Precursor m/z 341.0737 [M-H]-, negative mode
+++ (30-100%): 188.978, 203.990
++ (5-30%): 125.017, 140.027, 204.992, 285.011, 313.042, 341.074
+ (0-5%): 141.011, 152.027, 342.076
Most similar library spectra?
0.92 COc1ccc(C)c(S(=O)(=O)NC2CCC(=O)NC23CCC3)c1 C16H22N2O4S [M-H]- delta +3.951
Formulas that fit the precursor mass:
C13H13ClF2N6O (+0.7 ppm), C15H19ClN2O3S (+1.4 ppm), C18H12F2N2O3 (-1.8 ppm), C11H18O12 (+3.4 ppm), C16H12ClFN6 (+4.0 ppm); 107 CHNOPSFCl formulas within 10 ppm
Predicted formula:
C15H19ClN2O3S
Chemical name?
3-chloro-2-methyl-N-{6-oxo-5-azaspiro[3.5]nonan-9-yl}benzene-1-sulfonamide
Inferred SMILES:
Cc1c(Cl)cccc1S(=O)(=O)NC1CCC(=O)NC12CCC2
MS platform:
Bruker timsTOF Pro 2
Collision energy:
40 eV
Collision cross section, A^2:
174.5
